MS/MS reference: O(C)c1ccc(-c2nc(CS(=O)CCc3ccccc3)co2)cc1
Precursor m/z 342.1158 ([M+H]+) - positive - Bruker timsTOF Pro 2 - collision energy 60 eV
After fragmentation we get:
# major, >30%
134.0605 133.0653 118.0417 90.0467
# moderate, 5-30%
160.0762 145.0524 117.0576 105.0700 103.0545 89.0388 79.0542 77.0386
